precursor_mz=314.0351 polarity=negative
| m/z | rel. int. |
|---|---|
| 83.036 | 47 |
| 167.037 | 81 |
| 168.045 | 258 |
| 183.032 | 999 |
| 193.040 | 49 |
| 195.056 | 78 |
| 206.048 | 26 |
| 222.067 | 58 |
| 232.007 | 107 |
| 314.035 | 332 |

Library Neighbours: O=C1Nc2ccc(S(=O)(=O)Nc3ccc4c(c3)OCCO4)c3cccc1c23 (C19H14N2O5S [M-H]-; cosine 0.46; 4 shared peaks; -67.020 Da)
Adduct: [M-H]-
Formula: C13H9N5O3S
Rdbe: 12
Smiles: O=C1Nc2ccc(S(=O)(=O)Nc3ncn[nH]3)c3cccc1c23
Instrument: Orbitrap ID-X, MSn scans merged into one pseudo-MS2
Collision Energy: merged NCE 20/30/40/60
